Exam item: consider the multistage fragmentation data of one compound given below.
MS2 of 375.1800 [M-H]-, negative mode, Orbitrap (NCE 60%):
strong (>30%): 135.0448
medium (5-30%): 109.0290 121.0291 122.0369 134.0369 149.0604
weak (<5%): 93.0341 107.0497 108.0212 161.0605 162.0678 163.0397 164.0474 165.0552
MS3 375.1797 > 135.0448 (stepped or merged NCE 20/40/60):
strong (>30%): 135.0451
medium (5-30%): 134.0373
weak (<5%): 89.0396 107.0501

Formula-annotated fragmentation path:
C21H27O6- -(C13H20O4)-> C8H7O2-
{"formula": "C21H28O6", "class": "Phenylpropanoids and polyketides > Diarylheptanoids > Linear diarylheptanoids", "np_class": "Shikimates and Phenylpropanoids; Diarylheptanoids", "smiles": "COc1cc(CCC(O)CC(O)CCc2ccc(O)c(OC)c2)ccc1O", "name": "1,7-bis(4-hydroxy-3-methoxyphenyl)heptane-3,5-diol", "main_genus": "Zingiber"}
